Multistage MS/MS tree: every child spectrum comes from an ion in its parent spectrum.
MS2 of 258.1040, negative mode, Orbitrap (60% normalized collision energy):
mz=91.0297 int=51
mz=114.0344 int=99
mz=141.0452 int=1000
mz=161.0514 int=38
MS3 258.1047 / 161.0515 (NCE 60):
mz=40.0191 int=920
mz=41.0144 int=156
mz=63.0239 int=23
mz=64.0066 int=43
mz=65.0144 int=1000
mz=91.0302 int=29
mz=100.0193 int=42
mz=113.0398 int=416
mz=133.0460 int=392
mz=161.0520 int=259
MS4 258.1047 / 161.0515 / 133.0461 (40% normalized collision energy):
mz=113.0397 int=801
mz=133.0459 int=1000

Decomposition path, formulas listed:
C14H13FN3O-, minus C5H7NO gives C9H6FN2-, minus N2 gives C9H6F-
- How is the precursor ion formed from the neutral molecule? [M-H]-
- Which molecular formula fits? C14H14FN3O
- What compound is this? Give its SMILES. C1(CNC(=O)c2cc(-c3ccn[nH]3)ccc2F)CC1
